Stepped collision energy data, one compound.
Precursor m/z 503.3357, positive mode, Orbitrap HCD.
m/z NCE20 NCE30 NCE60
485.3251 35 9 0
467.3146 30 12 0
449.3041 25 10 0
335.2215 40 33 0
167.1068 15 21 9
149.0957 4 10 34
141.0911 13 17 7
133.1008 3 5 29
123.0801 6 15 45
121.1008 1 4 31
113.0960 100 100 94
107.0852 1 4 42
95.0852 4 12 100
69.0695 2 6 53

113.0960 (C7H13O+) dominates at low energy and 95.0852 (C7H11+) at high energy.
{"adduct": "[M+H-H2O]+", "fragments": "485.3251 C30H45O5+; 467.3146 C30H43O4+; 449.3041 C30H41O3+; 335.2215 C20H31O4+; 167.1068 C10H15O2+; 149.0957 C10H13O+; 141.0911 C8H13O2+; 133.1008 C10H13+", "formula": "C30H48O7", "name": "Cucurbitacin IIb", "smiles": "CC(C)(O)CCC(=O)C(C)(O)C1C(O)CC2(C)C3CC=C4C(CC(O)C(O)C4(C)C)C3(C)C(=O)CC12C", "reported_from": "Hemsleya pengxianensis, Hemsleya macrosperma, Hemsleya graciliflora, Hemsleya dolichocarpa and 2 more"}
